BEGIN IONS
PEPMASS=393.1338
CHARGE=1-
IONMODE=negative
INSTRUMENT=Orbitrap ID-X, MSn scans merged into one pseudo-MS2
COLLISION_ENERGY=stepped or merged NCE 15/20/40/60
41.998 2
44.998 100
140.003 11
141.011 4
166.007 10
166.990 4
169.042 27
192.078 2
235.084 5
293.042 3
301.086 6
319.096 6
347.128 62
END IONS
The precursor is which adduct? [M+HCOO]-
Formula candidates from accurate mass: C17H21ClN4O2 (+0.8 ppm), C14H22ClFN4O3 (-2.4 ppm), C17H23F3O2S (-4.3 ppm); 40 CHNOPSFCl formulas within 5 ppm
Assigned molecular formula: C17H21ClN4O2
Best-matching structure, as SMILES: c1cc(Cl)c(OCC)c(CC(=O)NC2CCc3nnn(C)c3C2)c1
